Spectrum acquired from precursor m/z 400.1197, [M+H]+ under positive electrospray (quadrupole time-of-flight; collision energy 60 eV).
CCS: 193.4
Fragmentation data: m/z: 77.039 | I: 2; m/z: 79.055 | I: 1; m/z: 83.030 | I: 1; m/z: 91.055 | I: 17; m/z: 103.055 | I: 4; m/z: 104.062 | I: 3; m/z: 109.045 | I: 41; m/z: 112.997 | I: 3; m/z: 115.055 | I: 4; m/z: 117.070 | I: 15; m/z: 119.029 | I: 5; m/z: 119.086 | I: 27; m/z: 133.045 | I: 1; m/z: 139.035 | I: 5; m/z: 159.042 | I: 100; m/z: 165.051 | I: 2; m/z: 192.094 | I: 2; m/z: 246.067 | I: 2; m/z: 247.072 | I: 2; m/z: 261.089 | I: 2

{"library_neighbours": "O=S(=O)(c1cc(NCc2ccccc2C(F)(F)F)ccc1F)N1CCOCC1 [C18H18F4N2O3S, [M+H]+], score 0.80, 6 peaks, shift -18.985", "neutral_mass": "399.1116", "formula": "C19H20F3NO3S", "precursor_ion": "C19H21F3NO3S+", "fragments": "159.042 C8H6F3+, 139.035 C8H5F2+, 119.086 C9H11+, 119.029 C8H4F+, 117.070 C9H9+, 109.045 C7H6F+, 91.055 C7H7+", "smiles": "C(c1ccc(C(F)(F)F)cc1)S(=O)(=O)CC(=O)NCCc1ccccc1C", "name": "N-[2-(2-methylphenyl)ethyl]-2-{[4-(trifluoromethyl)phenyl]methanesulfonyl}acetamide"}
